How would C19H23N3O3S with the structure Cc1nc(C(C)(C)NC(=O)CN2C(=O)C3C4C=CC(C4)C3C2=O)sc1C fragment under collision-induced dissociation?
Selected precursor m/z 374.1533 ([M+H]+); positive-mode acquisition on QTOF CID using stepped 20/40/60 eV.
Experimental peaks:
{"productMz": [87.027, 114.038, 154.069, 308.107, 374.154],
 "rel_int": [5, 2, 100, 10, 17],
 "assignment": ["", "C5H8NS+", "C8H12NS+", "C14H18N3O3S+", "C19H24N3O3S+"]}
